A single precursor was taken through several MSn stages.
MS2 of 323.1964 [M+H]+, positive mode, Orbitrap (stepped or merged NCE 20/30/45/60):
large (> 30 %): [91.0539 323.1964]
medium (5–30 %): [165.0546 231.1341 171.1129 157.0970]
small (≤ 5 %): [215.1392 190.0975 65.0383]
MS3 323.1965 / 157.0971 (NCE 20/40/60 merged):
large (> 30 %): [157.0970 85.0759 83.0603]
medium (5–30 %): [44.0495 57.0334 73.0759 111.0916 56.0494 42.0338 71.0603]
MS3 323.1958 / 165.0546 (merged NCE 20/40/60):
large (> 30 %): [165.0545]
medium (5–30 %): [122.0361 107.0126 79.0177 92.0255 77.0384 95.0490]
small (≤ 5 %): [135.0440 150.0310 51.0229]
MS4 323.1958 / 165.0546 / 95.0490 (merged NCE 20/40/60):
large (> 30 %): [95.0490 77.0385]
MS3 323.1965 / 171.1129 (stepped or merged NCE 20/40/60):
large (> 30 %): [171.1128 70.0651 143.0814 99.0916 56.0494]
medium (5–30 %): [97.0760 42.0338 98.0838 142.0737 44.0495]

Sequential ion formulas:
C17H27N2O4+, minus C10H14O2 gives C7H13N2O2+
C17H27N2O4+, minus C9H12O2 gives C8H15N2O2+
formula: C17H26N2O4
smiles: CCOC(=O)N1CCN(CC(O)COCc2ccccc2)CC1
